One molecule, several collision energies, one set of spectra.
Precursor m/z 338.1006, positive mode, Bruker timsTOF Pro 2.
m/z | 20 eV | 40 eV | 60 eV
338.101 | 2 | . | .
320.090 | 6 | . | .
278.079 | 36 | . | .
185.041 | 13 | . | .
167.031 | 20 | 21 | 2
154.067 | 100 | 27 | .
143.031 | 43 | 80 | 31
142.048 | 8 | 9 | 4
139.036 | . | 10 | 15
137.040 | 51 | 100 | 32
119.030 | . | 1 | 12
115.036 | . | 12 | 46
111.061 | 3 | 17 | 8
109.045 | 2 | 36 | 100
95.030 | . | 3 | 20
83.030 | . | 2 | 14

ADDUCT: [M+H]+
FRAGMENTS: 278.079 C15H11F3NO+; 185.041 C9H7F2O2+; 115.036 C6H5F2+
FORMULA: C17H14F3NO3
SMILES: Cc1cc(F)cc(C(=O)NC(CC(=O)O)c2ccc(F)cc2F)c1
NAME: 3-(2,4-difluorophenyl)-3-[(3-fluoro-5-methylphenyl)formamido]propanoic acid
